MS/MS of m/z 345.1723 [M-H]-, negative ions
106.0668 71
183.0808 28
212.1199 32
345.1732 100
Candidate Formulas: C21H22N4O (+0.6 ppm), C15H27ClF4N2 (-0.9 ppm), C12H25F3N4O4 (-9.3 ppm), C19H32Cl2O (-10.0 ppm); 47 CHNOPSFCl formulas within 10 ppm
Formula: C21H22N4O
Smiles: O=C(Nc1cccc(-c2cn3c(n2)CCCC3)c1)c1cc[nH]c1C1CC1
Name: 2-cyclopropyl-N-(3-{5H,6H,7H,8H-imidazo[1,2-a]pyridin-2-yl}phenyl)-1H-pyrrole-3-carboxamide
Instrument: Bruker timsTOF Pro 2
Collision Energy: 20/40/60 eV combined
Ccs: 202.7
